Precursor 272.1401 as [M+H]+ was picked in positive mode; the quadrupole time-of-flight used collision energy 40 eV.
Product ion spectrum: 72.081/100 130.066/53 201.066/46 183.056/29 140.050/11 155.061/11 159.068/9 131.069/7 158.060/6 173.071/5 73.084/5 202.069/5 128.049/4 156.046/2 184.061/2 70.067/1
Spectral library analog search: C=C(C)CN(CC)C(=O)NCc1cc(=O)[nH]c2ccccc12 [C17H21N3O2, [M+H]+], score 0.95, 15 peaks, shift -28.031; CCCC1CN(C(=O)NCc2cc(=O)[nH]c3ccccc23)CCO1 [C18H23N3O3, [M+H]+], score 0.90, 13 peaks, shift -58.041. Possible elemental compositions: C15H17N3O2 (+2.8 ppm), C14H22ClNO2 (-4.0 ppm), C10H17F4N3O (+7.6 ppm); 18 CHNOPSFCl formulas within 10 ppm. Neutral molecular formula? C15H17N3O2. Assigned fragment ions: 201.066 C11H9N2O2+; 183.056 C11H7N2O+; 140.050 C10H6N+; 130.066 C9H8N+; 72.081 C4H10N+. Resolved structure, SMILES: CN(C(=O)NCc1cc(=O)[nH]c2ccccc12)C1CC1.
